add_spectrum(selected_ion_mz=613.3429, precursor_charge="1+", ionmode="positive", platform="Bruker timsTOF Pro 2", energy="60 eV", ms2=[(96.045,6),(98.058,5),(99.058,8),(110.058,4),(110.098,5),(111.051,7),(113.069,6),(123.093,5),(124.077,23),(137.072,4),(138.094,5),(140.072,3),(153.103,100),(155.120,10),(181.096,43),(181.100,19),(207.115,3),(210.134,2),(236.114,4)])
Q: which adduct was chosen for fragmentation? [2M+H]+. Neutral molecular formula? C15H22N4O3. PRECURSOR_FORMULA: C30H45N8O6+. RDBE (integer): 7. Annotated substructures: lactam, urea, piperidine. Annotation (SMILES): CCc1onc(C)c1NC(=O)N1CCCC2C(=O)N(C)CC21.
